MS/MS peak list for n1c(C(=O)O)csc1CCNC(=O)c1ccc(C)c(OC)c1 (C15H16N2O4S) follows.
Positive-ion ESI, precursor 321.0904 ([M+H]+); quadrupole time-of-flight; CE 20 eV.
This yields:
123.0814  2 C8H11O+; 138.0014  15 C6H4NOS+; 149.0604  100 C9H9O2+; 156.0120  41 C6H6NO2S+; 166.0869  16 C9H12NO2+;
274.0543  2 C14H12NO3S+; 303.0809  5 C15H15N2O3S+; 321.0918  8 C15H17N2O4S+
Ion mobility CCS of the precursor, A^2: 176.0
